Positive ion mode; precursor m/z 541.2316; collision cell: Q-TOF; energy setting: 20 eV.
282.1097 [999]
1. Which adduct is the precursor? [2M+Na]+
2. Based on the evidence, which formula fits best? C15H17NO3
